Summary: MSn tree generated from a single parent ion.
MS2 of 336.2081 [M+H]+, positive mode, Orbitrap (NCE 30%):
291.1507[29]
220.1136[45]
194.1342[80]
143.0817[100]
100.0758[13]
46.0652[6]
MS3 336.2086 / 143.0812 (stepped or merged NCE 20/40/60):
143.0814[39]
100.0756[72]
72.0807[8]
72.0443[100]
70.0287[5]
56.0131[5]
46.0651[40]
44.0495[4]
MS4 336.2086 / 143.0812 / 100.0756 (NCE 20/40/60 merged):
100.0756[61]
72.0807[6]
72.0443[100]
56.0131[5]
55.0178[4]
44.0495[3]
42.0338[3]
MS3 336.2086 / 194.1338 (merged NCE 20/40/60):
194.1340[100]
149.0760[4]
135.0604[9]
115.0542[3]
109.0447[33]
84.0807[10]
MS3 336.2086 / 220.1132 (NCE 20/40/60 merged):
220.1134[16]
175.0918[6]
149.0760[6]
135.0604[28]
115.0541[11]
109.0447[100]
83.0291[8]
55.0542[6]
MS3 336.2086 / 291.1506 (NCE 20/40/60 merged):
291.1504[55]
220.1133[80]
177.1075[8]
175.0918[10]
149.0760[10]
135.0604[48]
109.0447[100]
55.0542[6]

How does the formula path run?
C18H27FN3O2+, minus C12H16FN gives C6H11N2O2+, minus CHNO gives C5H10NO+
C18H27FN3O2+, minus C6H10N2O2 gives C12H17FN+
C18H27FN3O2+, minus C5H12N2O gives C13H15FNO+
C18H27FN3O2+, minus C2H7N gives C16H20FN2O2+
Chemical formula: C18H26FN3O2. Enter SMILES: CN(C)C(=O)CCNC(=O)N1CCC(Cc2cccc(F)c2)CC1.
